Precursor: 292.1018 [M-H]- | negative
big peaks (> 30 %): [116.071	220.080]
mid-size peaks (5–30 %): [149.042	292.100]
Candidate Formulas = C13H13F2N5O (+0.9 ppm), C15H19NO3S (+1.7 ppm), C12H20FNO4S (-2.2 ppm), C13H16FN5S (-6.7 ppm), C11H19NO8 (-6.8 ppm); 26 CHNOPSFCl formulas within 10 ppm
Formula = C15H19NO3S
Precursor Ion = C15H18NO3S-
Rdbe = 7
Groups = carboxylic acid, amide, thioether, benzene ring
Smiles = CCN(CCC(=O)O)C(=O)C1SCCc2ccccc21
Instrument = Bruker timsTOF Pro 2
Collision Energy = 20 eV
Ccs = 241.6
